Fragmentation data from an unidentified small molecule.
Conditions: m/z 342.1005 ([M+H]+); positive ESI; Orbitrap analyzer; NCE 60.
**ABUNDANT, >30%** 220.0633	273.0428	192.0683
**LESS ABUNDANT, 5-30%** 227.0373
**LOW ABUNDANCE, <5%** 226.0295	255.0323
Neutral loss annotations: C4H9NO (morpholine) to 255.0323
State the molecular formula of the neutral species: C18H16ClN3O2
Best-matching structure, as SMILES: n12ccccc1nc(C(=O)N1CCOCC1)c2-c1ccc(Cl)cc1
State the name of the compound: 4-[3-(4-CHLOROPHENYL)IMIDAZO[1,2-A]PYRIDINE-2-CARBONYL]MORPHOLINE
